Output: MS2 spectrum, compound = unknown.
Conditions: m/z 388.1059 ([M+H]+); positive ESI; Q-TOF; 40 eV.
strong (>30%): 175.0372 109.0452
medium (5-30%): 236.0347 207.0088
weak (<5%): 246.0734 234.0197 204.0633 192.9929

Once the [M+H]+ adduct is accounted for, M = 388.1059 - 1.0073 = 387.0986 Da.
Against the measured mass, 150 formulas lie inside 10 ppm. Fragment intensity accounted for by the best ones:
C12H17F4N5O3S -0.5 ppm, 100%
C17H14FN5O5 +1.9 ppm, 100%
C15H16F3N5O2S +2.4 ppm, 100%
No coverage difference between C15H16F3N5O2S and C17H14FN5O5 was observed; formula = C15H16F3N5O2S (+2.4 ppm, RDBE 9).
Observed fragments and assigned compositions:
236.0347 C9H9F3NOS+, loss of C6H8N4O
204.0633 C9H9F3NO+, loss of C6H8N4OS
175.0372 C8H6F3O+, loss of C7H11N5OS
Parts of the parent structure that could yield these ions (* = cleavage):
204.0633 *N(C)Cc1ccccc1OC(F)(F)F
175.0372 *Cc1ccccc1OC(F)(F)F
Assigned: 2-[(1-cyclopropyl-1H-1,2,3,4-tetrazol-5-yl)sulfanyl]-N-methyl-N-{[2-(trifluoromethoxy)phenyl]methyl}acetamide / C15H16F3N5O2S / CN(Cc1ccccc1OC(F)(F)F)C(=O)CSc1nnnn1C1CC1
